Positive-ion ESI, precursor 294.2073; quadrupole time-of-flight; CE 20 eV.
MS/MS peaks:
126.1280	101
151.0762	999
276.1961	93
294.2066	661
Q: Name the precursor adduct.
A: [M+H]+
Q: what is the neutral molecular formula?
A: C17H27NO3
Q: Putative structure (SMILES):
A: Cc1oc(C(C)C)cc1C(=O)N1CCC(O)CC(C)(C)C1
